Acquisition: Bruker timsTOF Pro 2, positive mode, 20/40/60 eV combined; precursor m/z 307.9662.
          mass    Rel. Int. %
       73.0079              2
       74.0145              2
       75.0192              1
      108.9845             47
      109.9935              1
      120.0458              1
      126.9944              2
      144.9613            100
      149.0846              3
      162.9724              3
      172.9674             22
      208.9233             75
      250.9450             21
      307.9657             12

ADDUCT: [M+H]+
CANDIDATE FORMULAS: C9H7Cl2N3O3S (+1.3 ppm), C10H2ClF4N3S (-1.6 ppm), C12H3ClFN3O2S (-9.5 ppm); 42 CHNOPSFCl formulas within 10 ppm
FORMULA: C9H7Cl2N3O3S
PRECURSOR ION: C9H8Cl2N3O3S+
FRAGMENTS: 208.9233 C6H3Cl2O2S+, 144.9613 C6H3Cl2+, 108.9845 C6H2Cl+
SMILES: Cc1nonc1NS(=O)(=O)c1cc(Cl)cc(Cl)c1
